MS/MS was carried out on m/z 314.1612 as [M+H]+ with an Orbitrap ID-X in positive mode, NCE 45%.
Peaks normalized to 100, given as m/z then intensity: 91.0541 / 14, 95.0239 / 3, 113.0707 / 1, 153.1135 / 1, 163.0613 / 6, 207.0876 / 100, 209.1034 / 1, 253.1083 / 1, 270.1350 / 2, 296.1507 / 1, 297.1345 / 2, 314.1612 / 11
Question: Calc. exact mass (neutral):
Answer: 313.1539
Question: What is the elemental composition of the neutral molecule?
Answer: C16H19N5O2
Question: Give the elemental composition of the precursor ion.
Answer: C16H20N5O2+
Question: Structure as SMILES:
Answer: Nc1nc(N2CCOCC2)ncc1C(=O)NCc1ccccc1
Question: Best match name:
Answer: 4-AMINO-N-BENZYL-2-(MORPHOLIN-4-YL)PYRIMIDINE-5-CARBOXAMIDE
